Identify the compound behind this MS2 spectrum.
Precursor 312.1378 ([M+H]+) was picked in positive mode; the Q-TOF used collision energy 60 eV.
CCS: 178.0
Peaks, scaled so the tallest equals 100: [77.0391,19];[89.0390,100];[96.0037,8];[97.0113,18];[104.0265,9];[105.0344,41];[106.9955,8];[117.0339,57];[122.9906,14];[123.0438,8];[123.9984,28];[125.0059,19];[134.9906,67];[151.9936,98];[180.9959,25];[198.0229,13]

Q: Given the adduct [M+H]+, what is the neutral mass? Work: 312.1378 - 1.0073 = 311.1305 Da.
10 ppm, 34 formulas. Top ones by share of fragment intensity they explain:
C14H21N3O3S +0.5 ppm, 100%
C12H18FN7S -7.5 ppm, 63%
C16H19F2NO3 -8.9 ppm, 78%
C10H17N9OS +9.1 ppm, 93%
Peak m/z 180.9959 is consistent with C8H5O3S+, a subformula of C14H21N3O3S but not of C10H17N9OS.
Scoring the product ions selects C14H21N3O3S (mass error +0.5 ppm, RDBE 6).
Given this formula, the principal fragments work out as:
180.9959 C8H5O3S+, loss of C6H17N3
134.9906 C7H3OS+, loss of C7H19N3O2
117.0339 C8H5O+, loss of C6H17N3O2S
105.0344 C7H5O+, loss of C7H17N3O2S; benzoyl
89.0390 C7H5+, loss of C7H17N3O3S
Interpreted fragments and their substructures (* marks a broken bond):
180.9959 *C(=O)c1ccc(C)c(S(*)(=O)=O)c1
117.0339 *C(=O)c1ccc(C)c(*)c1
89.0390 *c1ccc(C)c(*)c1
Formula C14H21N3O3S - structure CNC1CCCN(C(=O)c2ccc(C)c(S(N)(=O)=O)c2)C1.
